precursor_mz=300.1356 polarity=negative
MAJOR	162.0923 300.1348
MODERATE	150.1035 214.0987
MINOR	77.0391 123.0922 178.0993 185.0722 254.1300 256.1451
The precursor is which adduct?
[M-H]-
What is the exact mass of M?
301.1426
Neutral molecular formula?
C16H19N3O3
Label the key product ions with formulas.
256.1451 C15H18N3O-; 214.0987 C12H12N3O-; 178.0993 C9H12N3O-; 162.0923 C10H12NO-; 150.1035 C8H12N3-; 123.0922 C7H11N2-
Detected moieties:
carboxylic acid; amide; benzene ring; pyrazole
Suggested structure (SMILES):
CC(C)N(Cc1cnn(C)c1)C(=O)c1cccc(C(=O)O)c1
Instrument:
Bruker timsTOF Pro 2
Collision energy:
20 eV
CCS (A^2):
184.2
